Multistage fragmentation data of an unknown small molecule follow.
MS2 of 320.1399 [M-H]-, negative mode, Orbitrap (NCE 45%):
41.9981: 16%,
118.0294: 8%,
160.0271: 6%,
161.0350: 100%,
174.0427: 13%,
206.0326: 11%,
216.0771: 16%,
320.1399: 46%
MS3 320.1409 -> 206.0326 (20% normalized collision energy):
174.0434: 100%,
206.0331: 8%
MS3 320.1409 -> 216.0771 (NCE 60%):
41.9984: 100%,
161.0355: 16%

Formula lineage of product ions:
C19H18N3O2- -(C8H8)-> C11H10N3O2-
formula	C19H19N3O2
smiles	O=c1[nH]c2ccccc2c(=O)n1CCN1CCc2ccccc2C1
